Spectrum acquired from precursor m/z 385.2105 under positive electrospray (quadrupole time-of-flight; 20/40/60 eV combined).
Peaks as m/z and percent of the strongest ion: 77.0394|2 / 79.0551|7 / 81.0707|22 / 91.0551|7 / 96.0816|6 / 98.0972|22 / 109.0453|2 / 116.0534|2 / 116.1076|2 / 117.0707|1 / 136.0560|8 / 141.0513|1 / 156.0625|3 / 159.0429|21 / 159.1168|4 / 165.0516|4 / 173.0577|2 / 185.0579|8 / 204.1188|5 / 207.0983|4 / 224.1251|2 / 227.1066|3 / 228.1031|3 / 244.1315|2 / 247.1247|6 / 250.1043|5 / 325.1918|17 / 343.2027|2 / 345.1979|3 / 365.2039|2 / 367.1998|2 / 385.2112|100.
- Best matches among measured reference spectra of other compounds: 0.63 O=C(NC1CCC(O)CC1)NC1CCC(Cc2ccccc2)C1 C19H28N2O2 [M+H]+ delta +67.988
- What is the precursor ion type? [M+H]+
- Calc. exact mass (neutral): 384.2025
- Best-fit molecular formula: C20H27F3N2O2
- Top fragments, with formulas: 325.1918 C20H25N2O2+, 98.0972 C6H12N+, 81.0707 C6H9+
- Can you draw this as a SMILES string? O=C(NCC1(c2cccc(C(F)(F)F)c2)CCCC1)NC1CCC(O)CC1
